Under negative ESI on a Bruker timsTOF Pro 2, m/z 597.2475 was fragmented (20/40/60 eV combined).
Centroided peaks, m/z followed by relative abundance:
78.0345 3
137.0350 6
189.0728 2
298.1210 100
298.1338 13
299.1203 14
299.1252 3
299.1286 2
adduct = [2M-H]-
formula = C16H17N3O3
fragments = 298.1210 C16H16N3O3-; 137.0350 C6H5N2O2-
groups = amide; pyridine
smiles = O=C(NC1CCCOC1c1ccncc1)c1cncc(O)c1
